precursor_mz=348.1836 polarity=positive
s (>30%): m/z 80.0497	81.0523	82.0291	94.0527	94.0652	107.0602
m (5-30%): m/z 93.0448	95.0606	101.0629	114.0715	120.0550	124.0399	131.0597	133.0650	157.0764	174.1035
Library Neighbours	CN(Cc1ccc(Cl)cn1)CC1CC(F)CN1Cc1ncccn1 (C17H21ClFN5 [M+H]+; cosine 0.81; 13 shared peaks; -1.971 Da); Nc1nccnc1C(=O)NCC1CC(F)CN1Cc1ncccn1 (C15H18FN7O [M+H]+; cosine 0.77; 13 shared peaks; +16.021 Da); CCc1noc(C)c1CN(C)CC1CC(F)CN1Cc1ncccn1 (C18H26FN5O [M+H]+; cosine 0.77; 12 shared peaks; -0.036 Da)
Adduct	[M+H]+
Neutral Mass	347.1758
Formula	C17H22FN5O2
Rdbe	9
Smiles	Cc1noc(C)c1C(=O)N(C)CC1CC(F)CN1Cc1ncccn1
Instrument	Bruker timsTOF Pro 2
Collision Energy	60 eV
Ccs	177.8
